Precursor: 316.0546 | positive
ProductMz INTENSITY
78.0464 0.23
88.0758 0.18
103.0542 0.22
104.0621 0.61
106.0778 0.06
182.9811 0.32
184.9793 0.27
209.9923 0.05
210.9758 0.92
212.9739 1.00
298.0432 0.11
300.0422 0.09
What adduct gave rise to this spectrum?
[M+H]+
Give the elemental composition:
C13H18BrNO3
Fragment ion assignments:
298.0432 C13H17BrNO2+, 210.9758 C9H8BrO+, 209.9923 C9H9BrN+, 182.9811 C8H8Br+, 106.0778 C8H10+, 104.0621 C8H8+, 103.0542 C8H7+, 88.0758 C4H10NO+
Double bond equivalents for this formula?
5
Propose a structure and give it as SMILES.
Cc1cc(C)c(Br)c(C(=O)NC(C)(CO)CO)c1
Which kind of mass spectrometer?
Bruker timsTOF Pro 2
Which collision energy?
stepped 20/40/60 eV
CCS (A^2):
161.5
